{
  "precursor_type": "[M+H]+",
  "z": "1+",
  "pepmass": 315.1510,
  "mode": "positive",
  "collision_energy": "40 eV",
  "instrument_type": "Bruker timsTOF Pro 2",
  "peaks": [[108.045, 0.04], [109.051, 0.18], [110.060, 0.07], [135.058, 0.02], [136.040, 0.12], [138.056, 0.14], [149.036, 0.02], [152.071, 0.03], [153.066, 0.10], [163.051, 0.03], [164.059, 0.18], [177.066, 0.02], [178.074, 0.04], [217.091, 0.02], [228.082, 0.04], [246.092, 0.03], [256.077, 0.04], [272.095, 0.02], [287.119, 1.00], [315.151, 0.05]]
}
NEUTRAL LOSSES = C2H4 (ethylene) to 287.119
FORMULA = C18H19FN2O2
SMILES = Cn1cc(C(=O)NCC2(c3ccc(F)cc3)CCC2)ccc1=O
